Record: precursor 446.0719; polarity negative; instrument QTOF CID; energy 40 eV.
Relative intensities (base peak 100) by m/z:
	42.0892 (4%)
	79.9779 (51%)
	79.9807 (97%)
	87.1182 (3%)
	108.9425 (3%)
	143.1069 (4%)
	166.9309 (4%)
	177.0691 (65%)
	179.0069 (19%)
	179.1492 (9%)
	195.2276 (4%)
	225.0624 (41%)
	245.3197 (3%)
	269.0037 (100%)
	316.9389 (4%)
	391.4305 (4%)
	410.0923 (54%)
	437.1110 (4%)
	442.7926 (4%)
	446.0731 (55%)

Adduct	[M-H]-
Formula	C18H23Cl2N3O4S
Smiles	NS(=O)(=O)CC1CCCN(C(=O)C2CCCN2C(=O)c2cc(Cl)cc(Cl)c2)C1
Name	{1-[1-(3,5-dichlorobenzoyl)pyrrolidine-2-carbonyl]piperidin-3-yl}methanesulfonamide
